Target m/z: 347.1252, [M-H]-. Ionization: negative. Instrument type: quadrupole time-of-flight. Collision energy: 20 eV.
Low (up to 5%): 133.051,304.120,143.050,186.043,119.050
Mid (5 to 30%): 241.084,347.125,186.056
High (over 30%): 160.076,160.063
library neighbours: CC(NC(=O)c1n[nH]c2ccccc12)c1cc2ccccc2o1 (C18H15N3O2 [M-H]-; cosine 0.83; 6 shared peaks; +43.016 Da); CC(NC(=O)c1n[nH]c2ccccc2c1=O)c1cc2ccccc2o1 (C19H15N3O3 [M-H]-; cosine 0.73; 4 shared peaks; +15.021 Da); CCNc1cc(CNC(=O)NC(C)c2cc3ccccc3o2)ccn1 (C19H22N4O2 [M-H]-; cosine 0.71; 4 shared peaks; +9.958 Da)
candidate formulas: C18H16N6O2 (-2.9 ppm), C13H22ClFN6S (+7.3 ppm), C17H21ClN4O2 (-8.1 ppm); 84 CHNOPSFCl formulas within 10 ppm
formula: C18H16N6O2
fragments: 186.056 C11H8NO2-; 160.076 C10H10NO-; 160.063 C7H6N5-
smiles: CC(NC(=O)Nc1cnn(-c2ncccn2)c1)c1cc2ccccc2o1
